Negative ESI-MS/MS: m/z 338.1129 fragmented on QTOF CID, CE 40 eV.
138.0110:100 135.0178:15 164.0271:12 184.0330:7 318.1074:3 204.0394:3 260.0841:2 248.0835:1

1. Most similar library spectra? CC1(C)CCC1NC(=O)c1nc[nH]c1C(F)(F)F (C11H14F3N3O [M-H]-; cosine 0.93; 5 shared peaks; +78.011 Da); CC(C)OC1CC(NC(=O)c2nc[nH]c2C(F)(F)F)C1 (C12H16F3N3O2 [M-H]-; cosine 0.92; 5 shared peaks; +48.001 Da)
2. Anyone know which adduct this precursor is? [M-H]-
3. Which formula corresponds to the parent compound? C16H16F3N3O2
4. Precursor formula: C16H15F3N3O2-
5. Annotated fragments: 318.1074 C16H14F2N3O2-, 184.0330 C7H4F2N3O-, 164.0271 C7H3FN3O-, 138.0110 C5HFN3O-, 135.0178 C4H2F3N2-
6. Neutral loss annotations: FH (hydrogen fluoride) to 318.1074
7. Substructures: amide; alcohol; benzene ring; imidazole; trifluoromethyl
8. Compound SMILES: O=C(NC1CC(CO)(c2ccccc2)C1)c1nc[nH]c1C(F)(F)F
